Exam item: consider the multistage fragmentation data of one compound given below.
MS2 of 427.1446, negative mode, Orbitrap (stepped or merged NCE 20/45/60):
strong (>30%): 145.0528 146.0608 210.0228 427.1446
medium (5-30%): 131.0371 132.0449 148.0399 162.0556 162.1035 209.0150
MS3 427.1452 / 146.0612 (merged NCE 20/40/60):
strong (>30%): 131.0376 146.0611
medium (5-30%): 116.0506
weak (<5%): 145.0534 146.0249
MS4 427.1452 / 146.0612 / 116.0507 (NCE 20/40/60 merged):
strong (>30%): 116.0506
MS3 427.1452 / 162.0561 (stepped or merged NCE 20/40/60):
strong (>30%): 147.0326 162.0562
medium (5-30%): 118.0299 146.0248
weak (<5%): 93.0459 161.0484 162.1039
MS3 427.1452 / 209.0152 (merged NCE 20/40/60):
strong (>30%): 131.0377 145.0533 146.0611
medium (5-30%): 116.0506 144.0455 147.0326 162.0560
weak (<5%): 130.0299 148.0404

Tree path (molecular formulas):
C21H23N4O4S-, minus C12H15N3O3S gives C9H8NO-, minus CH2O gives C8H6N-
C21H23N4O4S-, minus C12H16N3O gives C9H7NO3S-
{"adduct": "[M-H]-", "formula": "C21H24N4O4S", "smiles": "CN1C(=O)Cc2cc(S(=O)(=O)CCC(=O)N3CCN(c4ccccn4)CC3)ccc21", "name": "1-METHYL-5-{3-OXO-3-[4-(PYRIDIN-2-YL)PIPERAZIN-1-YL]PROPANESULFONYL}-2,3-DIHYDRO-1H-INDOL-2-ONE"}
